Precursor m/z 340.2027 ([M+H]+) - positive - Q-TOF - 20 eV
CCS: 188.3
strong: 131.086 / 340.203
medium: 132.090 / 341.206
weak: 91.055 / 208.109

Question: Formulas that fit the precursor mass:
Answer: C20H25N3O2 (+2.2 ppm), C10H26FN9OS (-3.2 ppm), C10H23F2N9O2 (+3.4 ppm), C13H30FN5S2 (+8.1 ppm); 29 CHNOPSFCl formulas within 10 ppm
Question: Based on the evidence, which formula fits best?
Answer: C20H25N3O2
Question: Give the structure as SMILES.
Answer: Cc1c(C2CN(Cc3ccc(C4CC4)cc3)CC2C(=O)O)cnn1C
